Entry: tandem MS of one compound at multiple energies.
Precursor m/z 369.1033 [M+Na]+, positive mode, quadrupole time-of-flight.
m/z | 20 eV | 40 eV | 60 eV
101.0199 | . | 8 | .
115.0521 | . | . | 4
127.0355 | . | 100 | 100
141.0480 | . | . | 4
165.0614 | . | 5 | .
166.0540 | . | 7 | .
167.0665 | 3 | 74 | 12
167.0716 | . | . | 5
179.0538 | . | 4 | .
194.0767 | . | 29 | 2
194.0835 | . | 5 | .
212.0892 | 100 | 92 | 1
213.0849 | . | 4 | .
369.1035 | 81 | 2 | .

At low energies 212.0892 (C11H12F2NO+) dominates the spectrum; 127.0355 (C7H5F2+) does so at high energies.
1. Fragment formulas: 212.0892 C11H12F2NO+, 194.0767 C11H10F2N+, 167.0665 C10H9F2+, 127.0355 C7H5F2+
2. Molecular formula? C18H16F2N2O3
3. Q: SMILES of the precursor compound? OC1CC(c2cc(F)ccc2F)N(Cc2cc(-c3ccco3)on2)C1
